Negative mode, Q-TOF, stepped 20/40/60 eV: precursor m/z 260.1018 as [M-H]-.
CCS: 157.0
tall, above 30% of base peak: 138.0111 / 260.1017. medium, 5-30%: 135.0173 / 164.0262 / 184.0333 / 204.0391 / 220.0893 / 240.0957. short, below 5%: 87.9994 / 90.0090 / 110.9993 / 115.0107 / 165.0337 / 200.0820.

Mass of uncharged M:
261.1089
Calculated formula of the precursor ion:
C11H13F3N3O-
Propose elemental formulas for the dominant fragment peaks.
240.0957 C11H12F2N3O-, 204.0391 C7H5F3N3O-, 184.0333 C7H4F2N3O-, 138.0111 C5HFN3O-, 135.0173 C4H2F3N2-
What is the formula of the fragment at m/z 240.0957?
C11H12F2N3O-
What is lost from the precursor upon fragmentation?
FH (hydrogen fluoride) to 240.0957
So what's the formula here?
C11H14F3N3O
Anyone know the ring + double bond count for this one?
5
Functional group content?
amide, imidazole, trifluoromethyl
SMILES:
FC(F)(F)c1[nH]cnc1C(=O)NC1CCC1(C)C
So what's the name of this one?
N-(2,2-dimethylcyclobutyl)-5-(trifluoromethyl)-1H-imidazole-4-carboxamide
